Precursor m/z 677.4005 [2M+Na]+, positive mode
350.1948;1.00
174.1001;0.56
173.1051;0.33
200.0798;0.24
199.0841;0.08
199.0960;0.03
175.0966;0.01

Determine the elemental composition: C18H25N5O. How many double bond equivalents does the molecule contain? 9. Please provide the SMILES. CCCC(NC(=O)NCc1cccc(N(C)C)n1)c1ccccn1. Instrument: Bruker timsTOF Pro 2. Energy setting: 40 eV. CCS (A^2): 266.2.
